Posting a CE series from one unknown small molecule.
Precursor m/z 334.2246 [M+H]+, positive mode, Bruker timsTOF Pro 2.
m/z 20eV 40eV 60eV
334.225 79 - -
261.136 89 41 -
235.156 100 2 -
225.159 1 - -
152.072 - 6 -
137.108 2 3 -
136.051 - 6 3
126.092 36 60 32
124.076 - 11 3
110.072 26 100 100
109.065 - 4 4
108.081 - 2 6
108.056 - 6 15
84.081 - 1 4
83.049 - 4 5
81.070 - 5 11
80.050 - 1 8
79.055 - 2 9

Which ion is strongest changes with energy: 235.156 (C12H19N4O+) at the low end, 110.072 (C5H8N3+) at the high end.
Q: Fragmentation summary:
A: 261.136 C13H17N4O2+; 235.156 C12H19N4O+; 126.092 C7H12NO+; 124.076 C7H10NO+; 110.072 C5H8N3+; 108.056 C5H6N3+; 81.070 C6H9+
Q: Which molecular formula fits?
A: C17H27N5O2
Q: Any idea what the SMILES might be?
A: C(C)(C)CNC(=O)N1CCCC(CC(=O)N2CCn3nccc32)C1
